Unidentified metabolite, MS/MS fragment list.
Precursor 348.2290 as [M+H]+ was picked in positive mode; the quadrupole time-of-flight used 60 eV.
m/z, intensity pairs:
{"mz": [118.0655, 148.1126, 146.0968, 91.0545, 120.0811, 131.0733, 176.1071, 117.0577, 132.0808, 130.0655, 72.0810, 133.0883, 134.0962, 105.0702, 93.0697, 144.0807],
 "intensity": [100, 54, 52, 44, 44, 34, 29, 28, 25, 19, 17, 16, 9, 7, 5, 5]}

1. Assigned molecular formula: C19H29N3O3
2. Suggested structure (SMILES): CC(=O)NC(C(=O)N(C)Cc1ccccc1N1CCOCC1)C(C)C
3. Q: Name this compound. 2-acetamido-N,3-dimethyl-N-{[2-(morpholin-4-yl)phenyl]methyl}butanamide
